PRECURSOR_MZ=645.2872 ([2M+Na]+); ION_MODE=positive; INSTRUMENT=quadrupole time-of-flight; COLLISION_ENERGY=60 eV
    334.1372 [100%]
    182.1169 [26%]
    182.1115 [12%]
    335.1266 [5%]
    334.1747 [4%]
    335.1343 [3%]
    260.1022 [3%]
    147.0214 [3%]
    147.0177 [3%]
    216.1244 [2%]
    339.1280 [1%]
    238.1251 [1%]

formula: C14H21N3O5
fragments: 334.1372 C14H21N3NaO5+
groups: ester; amide
smiles: CCOC(=O)C(C)(NC(=O)C(=O)Nc1cc(C)on1)C(C)C
